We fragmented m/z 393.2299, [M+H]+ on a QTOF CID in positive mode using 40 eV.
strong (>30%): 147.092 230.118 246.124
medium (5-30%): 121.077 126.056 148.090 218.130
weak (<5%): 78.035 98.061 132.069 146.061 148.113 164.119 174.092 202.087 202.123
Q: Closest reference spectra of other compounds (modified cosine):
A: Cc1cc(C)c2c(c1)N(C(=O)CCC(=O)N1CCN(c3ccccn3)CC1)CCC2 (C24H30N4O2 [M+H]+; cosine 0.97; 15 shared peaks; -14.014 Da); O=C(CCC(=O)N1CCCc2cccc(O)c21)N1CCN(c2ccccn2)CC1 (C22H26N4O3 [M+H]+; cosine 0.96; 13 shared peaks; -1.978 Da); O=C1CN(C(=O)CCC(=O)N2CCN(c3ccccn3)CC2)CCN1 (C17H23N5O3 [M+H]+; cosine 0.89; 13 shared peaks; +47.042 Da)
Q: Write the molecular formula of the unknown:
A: C23H28N4O2
Q: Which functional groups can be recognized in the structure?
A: amide, benzene ring, pyridine, piperazine
Q: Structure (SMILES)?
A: Cc1ccc2c(c1)N(C(=O)CCC(=O)N1CCN(c3ccccn3)CC1)CCC2
